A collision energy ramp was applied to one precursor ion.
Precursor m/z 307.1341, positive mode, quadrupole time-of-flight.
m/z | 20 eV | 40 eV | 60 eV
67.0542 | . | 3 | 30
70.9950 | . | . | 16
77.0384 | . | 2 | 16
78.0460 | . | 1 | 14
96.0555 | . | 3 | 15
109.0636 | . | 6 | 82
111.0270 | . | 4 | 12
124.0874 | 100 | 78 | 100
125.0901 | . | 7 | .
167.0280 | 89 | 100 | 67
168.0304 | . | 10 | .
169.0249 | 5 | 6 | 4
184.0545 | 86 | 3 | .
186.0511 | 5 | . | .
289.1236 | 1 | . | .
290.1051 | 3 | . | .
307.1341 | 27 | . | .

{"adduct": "[M+H]+", "fragments": "184.0545 C7H10N3OS+; 167.0280 C7H7N2OS+; 124.0874 C6H10N3+; 96.0555 C4H6N3+", "formula": "C13H18N6OS", "smiles": "CCc1n[nH]c(C(C)Sc2nnc(C)c(C)c2C(N)=O)n1"}
